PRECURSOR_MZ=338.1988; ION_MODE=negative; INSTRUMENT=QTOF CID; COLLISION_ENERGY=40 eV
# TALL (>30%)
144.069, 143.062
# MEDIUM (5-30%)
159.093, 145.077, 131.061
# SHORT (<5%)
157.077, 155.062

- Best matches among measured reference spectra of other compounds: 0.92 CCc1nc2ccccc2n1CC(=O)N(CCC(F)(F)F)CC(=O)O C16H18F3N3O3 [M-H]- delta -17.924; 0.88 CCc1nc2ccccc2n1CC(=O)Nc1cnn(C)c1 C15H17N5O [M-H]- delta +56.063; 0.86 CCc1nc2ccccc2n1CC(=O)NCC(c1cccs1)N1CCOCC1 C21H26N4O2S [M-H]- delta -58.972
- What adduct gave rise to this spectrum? [M-H]-
- Candidate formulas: C19H25N5O (+0.5 ppm), C16H34FNOS2 (-1.5 ppm), C14H25F4N5 (+4.3 ppm), C15H33NO5S (-5.5 ppm), C11H26FN7O4 (+9.0 ppm); 22 CHNOPSFCl formulas within 10 ppm
- Which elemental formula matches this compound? C19H25N5O
- Ion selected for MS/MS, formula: C19H24N5O-
- how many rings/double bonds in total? 10
- SMILES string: CCc1nc2ccccc2n1CC(=O)NC(c1cnn(C)c1)C(C)C
- Compound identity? 2-(2-ethyl-1H-1,3-benzodiazol-1-yl)-N-[2-methyl-1-(1-methyl-1H-pyrazol-4-yl)propyl]acetamide
